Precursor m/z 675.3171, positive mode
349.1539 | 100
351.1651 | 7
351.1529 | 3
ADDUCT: [2M+Na]+
NEUTRAL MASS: 326.1630
FORMULA: C19H22N2O3
PRECURSOR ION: C38H44N4NaO6+
INSTRUMENT: Bruker timsTOF Pro 2
COLLISION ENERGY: 20 eV
CCS: 250.6
